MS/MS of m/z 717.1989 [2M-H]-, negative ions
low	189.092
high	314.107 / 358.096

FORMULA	C18H18ClN3O3
PRECURSOR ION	C36H35Cl2N6O6-
SMILES	c1(C(=O)N(Cc2ccccc2Cl)C2CCCC2)cnc(C(=O)O)cn1
INSTRUMENT	Bruker timsTOF Pro 2
COLLISION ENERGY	20/40/60 eV combined
CCS	261.6
